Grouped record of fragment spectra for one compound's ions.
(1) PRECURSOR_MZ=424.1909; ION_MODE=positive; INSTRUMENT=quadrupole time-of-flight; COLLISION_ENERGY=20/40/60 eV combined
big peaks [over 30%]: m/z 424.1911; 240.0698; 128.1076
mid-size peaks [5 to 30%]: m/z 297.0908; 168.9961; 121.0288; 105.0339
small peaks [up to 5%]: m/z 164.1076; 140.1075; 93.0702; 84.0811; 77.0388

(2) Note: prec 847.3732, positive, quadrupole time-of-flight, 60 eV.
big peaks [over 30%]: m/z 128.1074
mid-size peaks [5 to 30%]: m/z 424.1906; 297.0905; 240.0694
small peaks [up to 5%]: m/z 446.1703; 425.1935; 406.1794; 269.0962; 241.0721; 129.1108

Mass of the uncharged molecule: 423.1836 from 424.1909 as [M+H]+; 423.1830 from 847.3732 as [2M+H]+.
Question: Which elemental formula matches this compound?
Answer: C20H29N3O5S
Question: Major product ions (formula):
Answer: from the [M+H]+ precursor, 297.0908 C13H17N2O4S+, 240.0698 C11H14NO3S+, 168.9961 C7H5O3S+, 128.1076 C7H14NO+, 105.0339 C7H5O+
Question: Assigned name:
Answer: 3-(diethylsulfamoyl)-N-(2-{3-hydroxy-8-azabicyclo[3.2.1]octan-8-yl}-2-oxoethyl)benzamide
Question: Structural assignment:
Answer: CCN(CC)S(=O)(=O)c1cccc(C(=O)NCC(=O)N2C3CCC2CC(O)C3)c1
